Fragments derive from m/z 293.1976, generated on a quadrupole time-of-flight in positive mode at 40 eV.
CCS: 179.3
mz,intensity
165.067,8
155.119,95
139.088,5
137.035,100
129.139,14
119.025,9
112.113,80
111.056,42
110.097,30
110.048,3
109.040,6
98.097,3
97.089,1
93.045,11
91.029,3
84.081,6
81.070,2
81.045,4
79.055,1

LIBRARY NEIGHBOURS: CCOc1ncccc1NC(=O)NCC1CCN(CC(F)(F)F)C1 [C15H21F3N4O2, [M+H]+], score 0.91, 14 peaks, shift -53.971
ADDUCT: [M+H]+
CANDIDATE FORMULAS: C8H24N10S (-1.0 ppm), C15H24N4O2 (+1.4 ppm), C10H25ClN8 (+4.3 ppm), C14H29ClN2O2 (-4.9 ppm), C8H21FN10O (+6.6 ppm); 10 CHNOPSFCl formulas within 10 ppm
FORMULA: C15H24N4O2
FRAGMENTS: 155.119 C8H15N2O+; 137.035 C6H5N2O2+; 129.139 C7H17N2+; 119.025 C6H3N2O+; 112.113 C7H14N+; 111.056 C5H7N2O+; 110.097 C7H12N+; 93.045 C5H5N2+
RDBE: 6
SMILES: O=C(NCC1CCCN(C)C1)Nc1cccnc1OCC
NAME: 3-(2-ethoxypyridin-3-yl)-1-[(1-methylpiperidin-3-yl)methyl]urea
